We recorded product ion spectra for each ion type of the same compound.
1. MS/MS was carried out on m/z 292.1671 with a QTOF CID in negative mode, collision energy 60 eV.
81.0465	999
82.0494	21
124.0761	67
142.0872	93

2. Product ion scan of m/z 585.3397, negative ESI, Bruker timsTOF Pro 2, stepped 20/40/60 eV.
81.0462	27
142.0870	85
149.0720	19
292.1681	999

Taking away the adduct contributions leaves 293.1744 from 292.1671 as [M-H]-, 293.1735 from 585.3397 as [2M-H]-.
Molecular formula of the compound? C15H23N3O3
Key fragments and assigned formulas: from the [2M-H]- precursor, 292.1681 C15H22N3O3-, 142.0870 C7H12NO2-
Suggested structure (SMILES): Cc1nccn1CCCC(=O)NC1CCC(C(=O)O)CC1
